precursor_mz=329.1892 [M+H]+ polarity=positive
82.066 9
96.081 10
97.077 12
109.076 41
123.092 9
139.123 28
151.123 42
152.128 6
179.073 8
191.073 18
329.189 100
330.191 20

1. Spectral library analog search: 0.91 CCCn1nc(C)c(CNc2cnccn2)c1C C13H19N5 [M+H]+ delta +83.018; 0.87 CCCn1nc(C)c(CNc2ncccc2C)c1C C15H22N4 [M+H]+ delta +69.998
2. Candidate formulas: C14H22F2N6O (-1.2 ppm), C17H21FN6 (+2.3 ppm), C18H29ClO3 (+4.3 ppm), C15H31Cl2FN2 (-8.9 ppm), C10H26FN6O3P (+9.5 ppm); 36 CHNOPSFCl formulas within 10 ppm
3. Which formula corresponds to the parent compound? C17H21FN6
4. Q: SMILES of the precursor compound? Fc1ccc(NCc2c(C)nn(CCC)c2C)cc1-c1nc[nH]n1
5. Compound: N-[(3,5-dimethyl-1-propyl-1H-pyrazol-4-yl)methyl]-4-fluoro-3-(1H-1,2,4-triazol-3-yl)aniline
6. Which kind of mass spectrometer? Bruker timsTOF Pro 2
7. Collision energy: stepped 20/40/60 eV
8. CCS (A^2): 175.0
